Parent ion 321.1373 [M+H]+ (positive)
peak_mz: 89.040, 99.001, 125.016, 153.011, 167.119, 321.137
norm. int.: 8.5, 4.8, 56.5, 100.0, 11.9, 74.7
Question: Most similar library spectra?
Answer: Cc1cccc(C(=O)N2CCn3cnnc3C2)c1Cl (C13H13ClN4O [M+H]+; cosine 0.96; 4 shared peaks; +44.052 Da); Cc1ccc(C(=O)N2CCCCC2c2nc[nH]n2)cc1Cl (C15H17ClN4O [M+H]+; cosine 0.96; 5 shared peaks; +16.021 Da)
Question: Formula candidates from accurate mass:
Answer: C17H21ClN2O2 (+2.7 ppm), C9H22F2N4O4S (-9.2 ppm), C14H22ClF5 (-9.4 ppm), C18H24OS2 (+9.9 ppm); 50 CHNOPSFCl formulas within 10 ppm
Question: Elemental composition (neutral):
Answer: C17H21ClN2O2
Question: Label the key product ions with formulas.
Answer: 167.119 C9H15N2O+, 153.011 C8H6ClO+, 125.016 C7H6Cl+
Question: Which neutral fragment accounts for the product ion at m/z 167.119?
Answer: C8H7ClO
Question: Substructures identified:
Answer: amide, lactam, benzene ring, piperidine, aryl chloride
Question: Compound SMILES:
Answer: O=C(c1ccc(C)c(Cl)c1)N1CCC2(CCN(C)C2=O)CC1
Question: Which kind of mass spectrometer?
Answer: Bruker timsTOF Pro 2
Question: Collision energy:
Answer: 20/40/60 eV combined
Question: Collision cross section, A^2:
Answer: 175.8
